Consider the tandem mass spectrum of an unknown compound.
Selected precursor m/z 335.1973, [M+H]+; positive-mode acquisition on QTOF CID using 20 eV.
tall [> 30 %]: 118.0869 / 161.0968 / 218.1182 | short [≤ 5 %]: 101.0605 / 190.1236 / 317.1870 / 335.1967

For [M+H]+ the neutral molecule weighs 335.1973 - 1.0073 = 334.1900.
Q: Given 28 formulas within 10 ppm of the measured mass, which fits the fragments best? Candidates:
C11H26N8O2S +0.2 ppm, 79%
C18H26N2O4 +2.3 ppm, 100%
C12H27N6O3P +5.4 ppm, 79%
C11H23FN8O3 +6.9 ppm, 80%
Preferred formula C18H26N2O4 -- +2.3 ppm, RDBE 7, strongest fragment support.
How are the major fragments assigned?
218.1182 C13H16NO2+, loss of C5H11NO2
161.0968 C11H13O+, loss of C7H14N2O3
118.0869 C5H12NO2+, loss of C13H15NO2
101.0605 C5H9O2+, loss of C13H18N2O2
Fragment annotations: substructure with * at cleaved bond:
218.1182 *C(=O)CNC(=O)c1ccc(C(C)(C)C)cc1
161.0968 *C(=O)c1ccc(C(C)(C)C)cc1
118.0869 *NCC1OCCCO1
101.0605 *CC1OCCCO1
It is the C18H26N2O4 compound drawn as CC(C)(C)c1ccc(C(=O)NCC(=O)NCC2OCCCO2)cc1.
